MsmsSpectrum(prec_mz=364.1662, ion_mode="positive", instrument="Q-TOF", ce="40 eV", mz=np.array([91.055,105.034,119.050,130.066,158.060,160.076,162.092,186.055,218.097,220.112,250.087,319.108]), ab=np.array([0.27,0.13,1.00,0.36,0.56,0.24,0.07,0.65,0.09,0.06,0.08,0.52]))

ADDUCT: [M+H]+
FORMULA: C21H21N3O3
SMILES: CCNC(=O)c1cccc(CNC(=O)c2oc(-c3ccccc3)nc2C)c1
